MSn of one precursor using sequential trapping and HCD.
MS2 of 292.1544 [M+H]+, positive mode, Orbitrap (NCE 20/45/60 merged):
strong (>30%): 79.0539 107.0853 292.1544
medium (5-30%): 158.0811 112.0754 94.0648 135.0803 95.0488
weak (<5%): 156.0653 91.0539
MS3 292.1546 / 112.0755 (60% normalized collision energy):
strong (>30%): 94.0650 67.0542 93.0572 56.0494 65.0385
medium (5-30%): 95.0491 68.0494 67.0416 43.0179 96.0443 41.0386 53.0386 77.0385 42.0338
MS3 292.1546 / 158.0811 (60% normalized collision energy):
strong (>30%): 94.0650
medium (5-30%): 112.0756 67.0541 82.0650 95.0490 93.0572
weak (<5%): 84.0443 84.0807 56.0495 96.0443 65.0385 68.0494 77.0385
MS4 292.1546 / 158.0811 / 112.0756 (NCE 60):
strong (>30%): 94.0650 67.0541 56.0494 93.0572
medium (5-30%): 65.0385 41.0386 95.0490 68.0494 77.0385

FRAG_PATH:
C16H22NO4+, minus C10H12O3 gives C6H10NO+
C16H22NO4+, minus C9H10O gives C7H12NO3+, minus CH2O2 gives C6H10NO+
Determine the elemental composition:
C16H21NO4
Best-matching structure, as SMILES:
O=C(O)C1CC2OCCC2N1C(=O)C1CC2C=CC1CC2
